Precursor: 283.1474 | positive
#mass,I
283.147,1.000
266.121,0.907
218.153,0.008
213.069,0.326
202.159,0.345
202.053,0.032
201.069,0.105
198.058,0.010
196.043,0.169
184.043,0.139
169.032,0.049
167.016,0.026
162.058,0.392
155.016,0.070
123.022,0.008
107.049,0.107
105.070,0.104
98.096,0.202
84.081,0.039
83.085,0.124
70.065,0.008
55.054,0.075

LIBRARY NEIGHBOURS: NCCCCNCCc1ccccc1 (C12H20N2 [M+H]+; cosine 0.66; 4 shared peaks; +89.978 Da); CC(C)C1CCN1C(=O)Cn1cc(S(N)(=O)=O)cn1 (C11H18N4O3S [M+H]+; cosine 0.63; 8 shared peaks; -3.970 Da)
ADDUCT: [M+H]+
FORMULA: C14H22N2O2S
FRAGMENTS: 266.121 C14H20NO2S+, 213.069 C9H13N2O2S+, 201.069 C8H13N2O2S+, 196.043 C9H10NO2S+, 184.043 C8H10NO2S+, 162.058 C6H12NO2S+, 98.096 C6H12N+, 83.085 C6H11+
SMILES: CC1CCCCN1S(=O)(=O)c1ccc(CCN)cc1
INSTRUMENT: Orbitrap ID-X
COLLISION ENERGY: NCE 20%
